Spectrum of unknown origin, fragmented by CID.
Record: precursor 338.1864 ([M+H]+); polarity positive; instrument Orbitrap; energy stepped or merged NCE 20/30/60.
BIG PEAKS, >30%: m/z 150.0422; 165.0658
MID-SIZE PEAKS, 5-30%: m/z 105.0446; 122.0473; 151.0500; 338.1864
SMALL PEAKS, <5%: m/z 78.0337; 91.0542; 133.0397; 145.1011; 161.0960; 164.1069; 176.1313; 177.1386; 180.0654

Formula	C20H23N3O2
Smiles	COc1ccc(NC(=O)N2CC3(CCC3)C2c2ccccc2)c(C)n1
Name	N-(6-methoxy-2-methylpyridin-3-yl)-1-phenyl-2-azaspiro[3.3]heptane-2-carboxamide
